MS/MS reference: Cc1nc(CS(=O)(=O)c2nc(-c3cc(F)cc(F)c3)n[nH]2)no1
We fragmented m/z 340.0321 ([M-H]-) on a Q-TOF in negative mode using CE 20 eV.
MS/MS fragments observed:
340.033[100] C12H8F2N5O3S-; 244.000[63] C8H4F2N3O2S-; 180.038[58] C8H4F2N3-; 83.026[43];
222.049[19]; 298.022[15] C10H6F2N5O2S-; 234.060[12]; 242.992[3]
